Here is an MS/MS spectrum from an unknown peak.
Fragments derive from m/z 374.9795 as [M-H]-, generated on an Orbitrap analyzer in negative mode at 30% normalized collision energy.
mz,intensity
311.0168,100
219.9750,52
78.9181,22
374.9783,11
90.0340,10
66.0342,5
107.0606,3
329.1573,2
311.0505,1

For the [M-H]- case the neutral comes to 374.9795 + 1.0073 = 375.9868 Da.
Allowing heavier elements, C16H13BrN2O2S fits at -3.5 ppm (RDBE 11).
So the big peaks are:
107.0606 C6H7N2-, loss of C10H5BrO2S
90.0340 C6H4N-, loss of C10H8BrNO2S
78.9181 Br-, loss of C16H12N2O2S; bromide
Fragment-to-structure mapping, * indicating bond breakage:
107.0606 *Nc1cccc(C)n1
90.0340 *c1cccc(C)n1
Note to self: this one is Cc1cccc(NS(=O)(=O)c2ccc(Br)c3ccccc23)n1, C16H13BrN2O2S.
